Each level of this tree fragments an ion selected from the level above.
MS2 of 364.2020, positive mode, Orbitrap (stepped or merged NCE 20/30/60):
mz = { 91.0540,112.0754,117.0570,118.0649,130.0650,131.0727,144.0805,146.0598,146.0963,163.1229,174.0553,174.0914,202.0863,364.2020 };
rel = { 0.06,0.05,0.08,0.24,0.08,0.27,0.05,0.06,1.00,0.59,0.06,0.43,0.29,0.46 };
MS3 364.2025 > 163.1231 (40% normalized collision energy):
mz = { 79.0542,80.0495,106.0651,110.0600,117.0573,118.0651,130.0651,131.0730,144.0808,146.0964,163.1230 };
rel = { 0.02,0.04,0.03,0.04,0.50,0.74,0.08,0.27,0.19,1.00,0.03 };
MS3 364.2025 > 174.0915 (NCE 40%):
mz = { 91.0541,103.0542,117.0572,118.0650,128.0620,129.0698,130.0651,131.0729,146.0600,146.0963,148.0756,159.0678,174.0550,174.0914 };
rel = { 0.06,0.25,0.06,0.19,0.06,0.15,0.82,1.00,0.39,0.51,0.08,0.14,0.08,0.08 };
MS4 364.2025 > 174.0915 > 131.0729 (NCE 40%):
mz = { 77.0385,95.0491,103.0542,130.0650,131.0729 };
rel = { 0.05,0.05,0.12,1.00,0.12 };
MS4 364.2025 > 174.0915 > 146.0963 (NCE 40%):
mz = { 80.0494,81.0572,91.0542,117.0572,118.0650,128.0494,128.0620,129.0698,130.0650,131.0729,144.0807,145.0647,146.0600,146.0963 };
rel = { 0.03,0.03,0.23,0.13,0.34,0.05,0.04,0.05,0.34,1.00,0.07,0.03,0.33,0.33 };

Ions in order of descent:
C22H26N3O2+ -(C12H11NO2)-> C10H15N2+
C22H26N3O2+ -(C11H14N2O)-> C11H12NO+ -(C2H3O)-> C9H9N+
C22H26N3O2+ -(C11H14N2O)-> C11H12NO+ -(CO)-> C10H12N+
Question: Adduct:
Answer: [M+H]+
Question: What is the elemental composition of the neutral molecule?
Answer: C22H25N3O2
Question: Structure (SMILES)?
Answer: CCOc1cccc2[nH]cc(CC(=O)NCC3(c4ccccn4)CCC3)c12
